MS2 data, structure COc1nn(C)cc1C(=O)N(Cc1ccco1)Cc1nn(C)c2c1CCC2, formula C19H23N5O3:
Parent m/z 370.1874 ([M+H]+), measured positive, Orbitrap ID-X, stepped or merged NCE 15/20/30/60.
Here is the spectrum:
53.038 9 C4H5+
67.054 7
81.033 69 C5H5O+
135.091 100 C8H11N2+
139.050 25 C6H7N2O2+
178.098 21 C9H12N3O+
193.097 13
203.118 28
215.118 60 C13H15N2O+
247.155 18
288.146 6 C14H18N5O2+
370.187 37 C19H24N5O3+
